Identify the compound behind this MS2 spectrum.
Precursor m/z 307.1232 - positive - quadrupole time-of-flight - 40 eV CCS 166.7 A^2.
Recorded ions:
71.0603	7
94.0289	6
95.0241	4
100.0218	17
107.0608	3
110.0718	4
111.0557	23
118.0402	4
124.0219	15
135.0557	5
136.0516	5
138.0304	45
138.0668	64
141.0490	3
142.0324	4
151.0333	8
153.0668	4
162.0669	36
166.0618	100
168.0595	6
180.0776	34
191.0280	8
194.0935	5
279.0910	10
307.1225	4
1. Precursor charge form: [M+H]+
2. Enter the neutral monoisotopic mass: 306.1150
3. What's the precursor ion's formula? C14H19N4O2S+
4. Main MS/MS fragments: 166.0618 C7H8N3O2+, 162.0669 C8H8N3O+, 138.0668 C6H8N3O+
5. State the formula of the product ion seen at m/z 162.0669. C8H8N3O+
6. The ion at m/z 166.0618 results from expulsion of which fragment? C7H11NS
7. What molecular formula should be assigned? C14H18N4O2S
8. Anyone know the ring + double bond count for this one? 8
9. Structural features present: morpholine, thiazole, pyrimidine
10. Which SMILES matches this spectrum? CCOc1cc(N2CCOC(c3nc(C)cs3)C2)ncn1
